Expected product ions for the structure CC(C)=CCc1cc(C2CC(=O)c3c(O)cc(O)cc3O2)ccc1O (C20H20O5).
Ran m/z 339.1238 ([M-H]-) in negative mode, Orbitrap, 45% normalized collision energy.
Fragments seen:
"187.1122","1.000" [C13H15O-]  "151.0033","0.620" [C7H3O4-]
"107.0135","0.361" [C6H3O2-]  "132.0577","0.257" [C9H8O-]
"65.0029","0.162"  "83.0135","0.139"
"63.0237","0.110" [C5H3-]  "161.0968","0.074" [C11H13O-]
"177.0188","0.058" [C9H5O4-]  "106.0421","0.034" [C7H6O-]
"165.0189","0.032" [C8H5O4-]  "164.0112","0.022" [C8H4O4-]
